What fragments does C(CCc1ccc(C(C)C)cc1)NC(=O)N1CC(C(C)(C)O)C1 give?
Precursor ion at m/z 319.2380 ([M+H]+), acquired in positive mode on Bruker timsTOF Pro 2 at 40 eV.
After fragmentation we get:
| m/z | rel. int. | ion |
|---|---|---|
| 67.055 | 7 | C5H7+ |
| 69.070 | 100 | C5H9+ |
| 79.054 | 33 | C6H7+ |
| 81.070 | 53 | C6H9+ |
| 91.054 | 34 | C7H7+ |
| 95.049 | 19 | C6H7O+ |
| 96.081 | 10 | C6H10N+ |
| 98.096 | 51 | C6H12N+ |
| 105.070 | 15 | C8H9+ |
| 113.060 | 7 | C6H9O2+ |
| 116.108 | 8 | C6H14NO+ |
| 117.070 | 42 | C9H9+ |
| 133.102 | 75 | C10H13+ |
| 144.081 | 11 | C10H10N+ |
| 162.091 | 22 | C10H12NO+ |
| 204.140 | 10 | C13H18NO+ |
